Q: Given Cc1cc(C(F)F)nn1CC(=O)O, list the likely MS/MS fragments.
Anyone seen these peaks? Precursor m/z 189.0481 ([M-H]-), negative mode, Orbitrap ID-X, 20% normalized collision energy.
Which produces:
105.0452 | 60 C6H5N2-; 125.0515 | 999 C6H6FN2-; 145.0576 | 898 C6H7F2N2-; 189.0472 | 97 C7H7F2N2O2-
